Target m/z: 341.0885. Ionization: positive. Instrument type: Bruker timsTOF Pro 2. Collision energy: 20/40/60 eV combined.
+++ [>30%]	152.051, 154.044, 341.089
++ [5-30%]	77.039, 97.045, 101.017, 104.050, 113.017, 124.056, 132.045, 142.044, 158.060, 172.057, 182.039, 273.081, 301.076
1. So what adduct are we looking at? [M+H]+
2. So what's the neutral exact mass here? 340.0806
3. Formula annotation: C14H14F2N4O2S
4. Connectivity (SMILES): C1CC(Nc2nc(C)ns2)C(=O)N1c1ccccc1OC(F)F
